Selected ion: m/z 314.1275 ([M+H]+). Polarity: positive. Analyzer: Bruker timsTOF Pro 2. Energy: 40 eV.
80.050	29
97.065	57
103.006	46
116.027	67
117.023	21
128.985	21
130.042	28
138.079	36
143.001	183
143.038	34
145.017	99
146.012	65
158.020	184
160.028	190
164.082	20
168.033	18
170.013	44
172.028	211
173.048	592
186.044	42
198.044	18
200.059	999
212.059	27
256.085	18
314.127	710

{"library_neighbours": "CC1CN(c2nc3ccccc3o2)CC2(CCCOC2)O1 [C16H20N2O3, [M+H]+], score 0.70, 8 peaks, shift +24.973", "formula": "C14H20ClN3O3", "fragments": "200.059 C8H11ClN3O+; 172.028 C6H7ClN3O+; 160.028 C5H7ClN3O+; 145.017 C5H6ClN2O+; 143.001 C5H4ClN2O+", "rdbe": "6", "smiles": "COc1ncc(Cl)c(N2CC(C)OC3(CCCOC3)C2)n1"}
